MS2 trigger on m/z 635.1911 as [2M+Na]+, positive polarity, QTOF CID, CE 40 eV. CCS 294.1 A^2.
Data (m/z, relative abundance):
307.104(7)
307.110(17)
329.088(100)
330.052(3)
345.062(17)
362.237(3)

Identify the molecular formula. C18H14N2O3.
